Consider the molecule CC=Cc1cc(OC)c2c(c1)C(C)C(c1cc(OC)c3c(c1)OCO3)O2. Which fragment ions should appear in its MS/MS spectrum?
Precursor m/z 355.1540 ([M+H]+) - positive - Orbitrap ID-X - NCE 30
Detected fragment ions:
m/z	height [%]	assignment
143.0855	26	C11H11+
165.0548	64	C9H9O3+
171.0807	62	C12H11O+
176.0471	28	C10H8O3+
179.0704	49	C10H11O3+
188.0834	92	C12H12O2+
191.0704	33	C11H11O3+
203.1069	100	C13H15O2+
